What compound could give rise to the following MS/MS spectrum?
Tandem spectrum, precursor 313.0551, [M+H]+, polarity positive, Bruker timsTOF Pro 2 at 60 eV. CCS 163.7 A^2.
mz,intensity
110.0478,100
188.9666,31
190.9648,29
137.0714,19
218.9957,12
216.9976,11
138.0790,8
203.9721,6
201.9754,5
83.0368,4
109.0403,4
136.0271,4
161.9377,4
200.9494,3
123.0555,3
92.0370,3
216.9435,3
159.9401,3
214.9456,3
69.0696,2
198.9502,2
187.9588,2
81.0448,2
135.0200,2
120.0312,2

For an [M+H]+ ion, the uncharged species has mass 313.0551 - 1.0073 = 312.0478 Da.
Elemental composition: C13H17BrN2O2, +1.5 ppm, RDBE 6.
Subformula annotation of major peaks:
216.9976 C7H10BrN2O+, loss of C6H8O
201.9754 C6H7BrN2O+, loss of C7H11O
188.9666 C5H6BrN2O+, loss of C8H12O
138.0790 C7H10N2O+, loss of C6H8BrO
137.0714 C7H9N2O+, loss of C6H9BrO
83.0368 C4H5NO+, loss of C9H13BrNO
These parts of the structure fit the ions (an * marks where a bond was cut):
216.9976 *Nc1cn(CC)cc(Br)c1=O
201.9754 *Cn1cc(Br)c(=O)c(N*)c1
188.9666 *Nc1cn(*)cc(Br)c1=O
138.0790 *Nc1cn(CC)cc(*)c1=O
Structure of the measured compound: N-(5-bromo-1-ethyl-4-oxo-1,4-dihydropyridin-3-yl)-2-cyclopropylpropanamide, C13H17BrN2O2, CCn1cc(Br)c(=O)c(NC(=O)C(C)C2CC2)c1.
